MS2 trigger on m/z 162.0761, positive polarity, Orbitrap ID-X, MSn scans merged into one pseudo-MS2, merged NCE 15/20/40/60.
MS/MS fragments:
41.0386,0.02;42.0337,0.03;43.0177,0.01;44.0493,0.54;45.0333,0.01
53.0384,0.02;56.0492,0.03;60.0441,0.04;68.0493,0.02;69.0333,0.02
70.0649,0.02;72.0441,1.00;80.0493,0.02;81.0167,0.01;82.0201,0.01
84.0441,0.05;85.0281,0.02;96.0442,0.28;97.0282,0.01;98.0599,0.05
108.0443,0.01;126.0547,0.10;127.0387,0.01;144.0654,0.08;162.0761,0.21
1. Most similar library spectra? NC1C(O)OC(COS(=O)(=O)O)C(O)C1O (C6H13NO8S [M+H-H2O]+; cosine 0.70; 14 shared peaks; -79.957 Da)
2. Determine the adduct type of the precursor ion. [M+H-H2O]+
3. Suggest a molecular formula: C6H13NO5
4. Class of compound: Carbohydrates and carbohydrate conjugates
5. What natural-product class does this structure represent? Carbohydrates; Aminosugars and aminoglycosides; Aminosugars
6. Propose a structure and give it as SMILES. OC1OC(CO)C(O)C(O)C1N
7. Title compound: D-Galactosamine
